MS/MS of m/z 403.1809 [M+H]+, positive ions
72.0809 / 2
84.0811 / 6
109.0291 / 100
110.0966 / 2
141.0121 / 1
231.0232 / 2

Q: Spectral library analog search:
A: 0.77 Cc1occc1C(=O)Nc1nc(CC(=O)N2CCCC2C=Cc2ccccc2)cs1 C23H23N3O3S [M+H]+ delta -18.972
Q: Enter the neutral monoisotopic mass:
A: 402.1726
Q: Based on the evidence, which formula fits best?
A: C20H26N4O3S
Q: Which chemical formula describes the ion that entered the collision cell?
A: C20H27N4O3S+
Q: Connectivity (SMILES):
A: Cc1occc1C(=O)Nc1nc(CC(=O)N2CCC(N3CCCC3)CC2)cs1
Q: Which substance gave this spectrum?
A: 2-methyl-N-(4-{2-oxo-2-[4-(pyrrolidin-1-yl)piperidin-1-yl]ethyl}-1,3-thiazol-2-yl)furan-3-carboxamide
Q: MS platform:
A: Bruker timsTOF Pro 2
Q: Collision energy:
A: 60 eV
Q: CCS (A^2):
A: 190.4
